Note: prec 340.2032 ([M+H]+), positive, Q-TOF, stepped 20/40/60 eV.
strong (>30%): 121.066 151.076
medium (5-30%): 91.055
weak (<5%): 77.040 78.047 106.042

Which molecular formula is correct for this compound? C20H25N3O2. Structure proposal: COc1ccc(CNC(c2nc3ccccc3[nH]2)C(C)C)c(OC)c1.
